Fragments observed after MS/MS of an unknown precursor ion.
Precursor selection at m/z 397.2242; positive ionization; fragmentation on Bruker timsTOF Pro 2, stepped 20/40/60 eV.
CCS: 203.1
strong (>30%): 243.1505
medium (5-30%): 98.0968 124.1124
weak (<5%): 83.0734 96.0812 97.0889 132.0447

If [M+H]+ is correct, the neutral compound is 397.2242 - 1.0073 = 396.2169 Da.
formula_candidates=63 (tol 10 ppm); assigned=C22H28N4O3; error=+2.0 ppm; rdbe=11
Explaining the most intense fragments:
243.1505 C15H19N2O+, loss of C7H10N2O2
124.1124 C8H14N+, loss of C14H15N3O3
98.0968 C6H12N+, loss of C16H17N3O3
97.0889 C6H11N+, loss of C16H18N3O3
Putative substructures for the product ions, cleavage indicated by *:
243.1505 *C1CCCCN1CCCOc1cccc(C#N)c1
124.1124 *CCCN1CCCCC1*
98.0968 *CN1CCCCC1*
97.0889 *CN1CCCCC1*
Formula C22H28N4O3 - structure N#Cc1cccc(OCCCN2CCCCC2c2nnc(C3CCOCC3)o2)c1.
